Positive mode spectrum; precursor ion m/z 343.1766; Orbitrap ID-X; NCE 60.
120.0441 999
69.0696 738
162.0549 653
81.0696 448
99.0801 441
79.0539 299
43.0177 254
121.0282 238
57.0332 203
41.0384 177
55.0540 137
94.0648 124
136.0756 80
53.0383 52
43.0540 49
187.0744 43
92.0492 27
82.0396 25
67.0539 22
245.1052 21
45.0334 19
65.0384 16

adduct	[M+H]+
neutral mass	342.1692
candidate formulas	C18H22N4O3 (+0.4 ppm), C11H22N10OS (-1.6 ppm), C11H28ClN6O2P (-1.9 ppm), C15H26ClF3N2O (+2.2 ppm); 26 CHNOPSFCl formulas within 5 ppm
formula	C18H22N4O3
fragments	162.0549 C9H8NO2+; 120.0441 C7H6NO+; 69.0696 C5H9+
smiles	CC(=O)Nc1ccc(C(=O)Nc2cnn(CC3CCOCC3)c2)cc1
